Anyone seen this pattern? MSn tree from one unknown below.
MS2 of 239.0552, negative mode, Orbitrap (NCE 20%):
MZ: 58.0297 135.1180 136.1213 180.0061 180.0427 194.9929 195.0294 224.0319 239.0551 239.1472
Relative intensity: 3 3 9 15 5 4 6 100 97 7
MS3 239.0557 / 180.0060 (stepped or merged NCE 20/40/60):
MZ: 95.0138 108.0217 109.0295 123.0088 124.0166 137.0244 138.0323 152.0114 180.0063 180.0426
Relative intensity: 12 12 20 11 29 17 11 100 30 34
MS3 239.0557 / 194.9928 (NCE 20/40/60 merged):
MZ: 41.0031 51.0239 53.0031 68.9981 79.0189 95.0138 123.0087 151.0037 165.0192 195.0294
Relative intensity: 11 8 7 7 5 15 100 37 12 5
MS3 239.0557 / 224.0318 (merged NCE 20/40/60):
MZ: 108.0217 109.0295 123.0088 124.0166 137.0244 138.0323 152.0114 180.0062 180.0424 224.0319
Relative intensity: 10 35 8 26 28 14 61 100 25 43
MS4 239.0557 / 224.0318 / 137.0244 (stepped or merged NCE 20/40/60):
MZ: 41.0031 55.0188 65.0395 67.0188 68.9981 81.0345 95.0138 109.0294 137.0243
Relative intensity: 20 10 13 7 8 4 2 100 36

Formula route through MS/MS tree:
C11H11O6-, minus C3H7O gives C8H4O5-
C11H11O6-, minus C3H8 gives C8H3O6-
C11H11O6-, minus CH3 gives C10H8O6-, minus C3H3O3 gives C7H5O3-
{"adduct": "[M-H]-", "formula": "C11H12O6", "class": "Benzenoids > Benzene and substituted derivatives > Benzoic acids and derivatives", "smiles": "Oc1cc2c(c(O)c1OC)C(C(C)O)OC2=O"}
